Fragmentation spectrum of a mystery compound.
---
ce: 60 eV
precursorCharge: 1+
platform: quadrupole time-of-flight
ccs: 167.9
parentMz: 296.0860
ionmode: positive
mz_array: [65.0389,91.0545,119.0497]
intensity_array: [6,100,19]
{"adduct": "[M+H]+", "formula": "C16H13N3OS", "smiles": "Cc1ccc(C(=O)Nc2nc(-c3ccccc3)ns2)cc1"}
